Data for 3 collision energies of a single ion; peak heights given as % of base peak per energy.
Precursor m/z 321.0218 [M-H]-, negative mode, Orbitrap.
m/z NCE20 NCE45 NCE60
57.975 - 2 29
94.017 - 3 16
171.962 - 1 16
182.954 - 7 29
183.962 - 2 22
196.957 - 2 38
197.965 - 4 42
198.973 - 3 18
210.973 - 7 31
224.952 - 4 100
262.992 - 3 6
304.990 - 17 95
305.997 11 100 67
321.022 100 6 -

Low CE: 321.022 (C13H10ClN4O2S-) most intense. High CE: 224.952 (C8H2ClN2O2S-) most intense.
Question: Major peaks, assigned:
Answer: 305.997 C12H7ClN4O2S-; 304.990 C12H6ClN4O2S-; 224.952 C8H2ClN2O2S-; 210.973 C8H4ClN2OS-; 198.973 C7H4ClN2OS-; 197.965 C7H3ClN2OS-; 196.957 C7H2ClN2OS-; 183.962 C7H3ClNOS-
Question: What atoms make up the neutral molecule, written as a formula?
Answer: C13H11ClN4O2S
Question: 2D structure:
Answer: COc1ccc(Cl)c2sc(NC(=O)c3ccnn3C)nc12
